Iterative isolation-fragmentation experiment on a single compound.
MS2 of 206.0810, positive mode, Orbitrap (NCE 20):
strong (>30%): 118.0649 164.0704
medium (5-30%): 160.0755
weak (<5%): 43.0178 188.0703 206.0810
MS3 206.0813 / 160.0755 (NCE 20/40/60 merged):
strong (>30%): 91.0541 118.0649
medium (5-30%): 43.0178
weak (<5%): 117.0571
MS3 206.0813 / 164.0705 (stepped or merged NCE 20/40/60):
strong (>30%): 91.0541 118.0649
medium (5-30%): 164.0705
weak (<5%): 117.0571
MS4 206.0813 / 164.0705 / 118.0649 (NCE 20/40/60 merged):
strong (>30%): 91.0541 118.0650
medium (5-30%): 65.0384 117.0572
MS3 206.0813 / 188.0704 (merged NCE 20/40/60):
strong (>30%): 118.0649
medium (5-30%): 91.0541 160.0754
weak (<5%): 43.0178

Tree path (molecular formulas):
C11H12NO3+, minus CH2O2 gives C10H10NO+
C11H12NO3+, minus C2H2O gives C9H10NO2+, minus CH2O2 gives C8H8N+
C11H12NO3+, minus H2O gives C11H10NO2+
- In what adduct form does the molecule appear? [M+H]+
- Formula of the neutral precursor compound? C11H11NO3
- Predicted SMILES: c12ccccc1CC(C(=O)O)N2C(C)=O
